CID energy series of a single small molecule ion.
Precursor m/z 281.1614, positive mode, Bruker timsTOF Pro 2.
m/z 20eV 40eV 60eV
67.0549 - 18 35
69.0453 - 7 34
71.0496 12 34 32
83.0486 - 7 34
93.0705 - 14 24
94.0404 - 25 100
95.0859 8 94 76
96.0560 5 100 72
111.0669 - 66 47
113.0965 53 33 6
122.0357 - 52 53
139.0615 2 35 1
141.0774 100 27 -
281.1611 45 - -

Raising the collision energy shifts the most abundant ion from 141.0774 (C5H9N4O+) to 94.0404 (C4H4N3+).
Q: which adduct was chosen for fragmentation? [M+H]+. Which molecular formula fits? C13H20N4O3. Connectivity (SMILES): CCC1OCCCC1C(=O)Nc1cnn(CC(N)=O)c1. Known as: N-[1-(carbamoylmethyl)-1H-pyrazol-4-yl]-2-ethyloxane-3-carboxamide.
